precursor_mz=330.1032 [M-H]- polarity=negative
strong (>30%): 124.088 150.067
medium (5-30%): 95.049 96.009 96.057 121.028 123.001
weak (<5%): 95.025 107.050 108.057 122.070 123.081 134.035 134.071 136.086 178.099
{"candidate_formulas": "C15H23ClNO3P (+0.2 ppm), C15H17N5O2S (+0.5 ppm), C23H13N3 (-1.4 ppm), C14H22ClN3O2S (-5.0 ppm); 57 CHNOPSFCl formulas within 10 ppm", "formula": "C15H17N5O2S", "fragments": "150.067 C7H8N3O-; 124.088 C6H10N3-; 123.001 C5H3N2S-", "groups": "amide, thiophene, pyrazole", "smiles": "c1cscc1-c1noc(CCC(=O)Nc2cc(CCC)[nH]n2)n1", "instrument": "Bruker timsTOF Pro 2", "collision_energy": "60 eV", "ccs": "190.6"}
